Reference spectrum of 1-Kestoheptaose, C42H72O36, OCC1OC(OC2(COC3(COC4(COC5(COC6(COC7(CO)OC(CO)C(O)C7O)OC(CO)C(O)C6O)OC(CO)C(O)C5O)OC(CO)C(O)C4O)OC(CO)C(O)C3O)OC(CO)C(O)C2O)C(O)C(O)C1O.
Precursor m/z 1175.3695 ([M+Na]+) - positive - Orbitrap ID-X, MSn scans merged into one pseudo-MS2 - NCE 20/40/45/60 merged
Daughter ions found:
185.0424:258[C6H10NaO5+] 347.0956:999[C12H20NaO10+] 509.1536:174
